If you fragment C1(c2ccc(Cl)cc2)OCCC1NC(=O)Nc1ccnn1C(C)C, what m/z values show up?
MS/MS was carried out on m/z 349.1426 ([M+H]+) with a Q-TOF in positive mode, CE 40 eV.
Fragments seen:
Peak	Mass	RA %	assignment
1	110.0355	100	C4H4N3O+
2	180.0584	57	C10H11ClN+
3	198.0689	57	C10H13ClNO+
4	84.0559	49	C3H6N3+
5	168.0583	48	C9H11ClN+
6	125.0159	42	C7H6Cl+
7	145.0893	26	C10H11N+
8	135.0450	23
9	181.0486	20
10	163.0320	19	C10H8Cl+
11	151.0316	13	C9H8Cl+
12	128.0623	12	C10H8+
13	127.0567	12	C10H7+
14	152.0825	12	C7H10N3O+
15	153.0114	9	C8H6ClO+
